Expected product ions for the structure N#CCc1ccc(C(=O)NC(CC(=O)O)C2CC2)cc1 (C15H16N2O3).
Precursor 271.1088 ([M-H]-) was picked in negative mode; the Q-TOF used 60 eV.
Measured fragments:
mz = np.array([167.062, 141.044, 116.051, 115.043])
intensity = np.array([4, 13, 100, 16])
CCS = 171.7
